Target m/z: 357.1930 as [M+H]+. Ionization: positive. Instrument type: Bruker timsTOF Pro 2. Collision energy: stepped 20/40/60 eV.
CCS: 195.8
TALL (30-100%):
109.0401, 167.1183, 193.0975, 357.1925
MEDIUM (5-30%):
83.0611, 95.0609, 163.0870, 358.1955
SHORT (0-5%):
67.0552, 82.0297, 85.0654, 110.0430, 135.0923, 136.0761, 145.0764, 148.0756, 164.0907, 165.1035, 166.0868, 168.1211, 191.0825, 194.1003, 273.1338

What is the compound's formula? C19H24N4O3
Top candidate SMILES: c1(C)c(C(=O)Nc2ccc3c(c2)N(C)CCO3)cnn1C1CCOCC1
